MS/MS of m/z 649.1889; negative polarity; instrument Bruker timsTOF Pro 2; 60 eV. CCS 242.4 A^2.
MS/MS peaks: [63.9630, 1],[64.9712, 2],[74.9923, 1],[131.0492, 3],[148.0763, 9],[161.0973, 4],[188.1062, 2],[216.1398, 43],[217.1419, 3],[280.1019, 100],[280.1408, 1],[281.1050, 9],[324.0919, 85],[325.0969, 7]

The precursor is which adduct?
[2M-H]-
Molecular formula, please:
C15H19NO5S
Structure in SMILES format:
O=C(CCc1ccc(C(=O)O)cc1)NC1CCS(=O)(=O)CC1
